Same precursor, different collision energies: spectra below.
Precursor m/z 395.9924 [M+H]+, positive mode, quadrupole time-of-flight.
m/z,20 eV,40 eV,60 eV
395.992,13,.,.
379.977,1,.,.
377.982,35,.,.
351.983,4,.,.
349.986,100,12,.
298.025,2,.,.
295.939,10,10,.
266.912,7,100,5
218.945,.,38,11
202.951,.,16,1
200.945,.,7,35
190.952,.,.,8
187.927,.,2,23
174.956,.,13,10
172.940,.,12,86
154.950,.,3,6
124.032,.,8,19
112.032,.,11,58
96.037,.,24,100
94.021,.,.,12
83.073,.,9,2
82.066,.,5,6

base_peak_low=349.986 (C12H14BrFNO3S+); base_peak_high=96.037 (C6H5F+)
1. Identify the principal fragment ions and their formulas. 377.982 C13H14BrFNO4S+, 349.986 C12H14BrFNO3S+, 295.939 C8H8BrFNO3S+, 266.912 C7H5BrFO3S+, 202.951 C7H5BrFO+, 187.927 C6H2BrFO+, 174.956 C6H5BrF+, 172.940 C6H3BrF+
2. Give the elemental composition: C13H15BrFNO5S
3. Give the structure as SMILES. COc1cc(Br)c(F)cc1S(=O)(=O)N1CCCC(C(=O)O)C1
